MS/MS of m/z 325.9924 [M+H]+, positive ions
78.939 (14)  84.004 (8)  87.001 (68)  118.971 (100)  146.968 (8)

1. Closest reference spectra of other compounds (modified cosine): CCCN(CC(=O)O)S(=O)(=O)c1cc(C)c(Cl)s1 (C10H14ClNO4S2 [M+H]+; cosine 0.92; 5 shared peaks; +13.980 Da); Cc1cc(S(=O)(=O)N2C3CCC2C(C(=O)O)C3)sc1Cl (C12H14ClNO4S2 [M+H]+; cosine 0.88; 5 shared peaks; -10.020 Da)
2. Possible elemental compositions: C10H12ClNO5S2 (+1.8 ppm), C12H3F3N3O3P (-4.0 ppm), C9H8ClNO10 (+4.5 ppm); 79 CHNOPSFCl formulas within 10 ppm
3. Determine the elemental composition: C10H12ClNO5S2
4. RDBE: 5
5. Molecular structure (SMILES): Cc1cc(S(=O)(=O)N2CCOC(C(=O)O)C2)sc1Cl
6. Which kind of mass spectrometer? Bruker timsTOF Pro 2
7. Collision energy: 60 eV
8. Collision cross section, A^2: 163.0
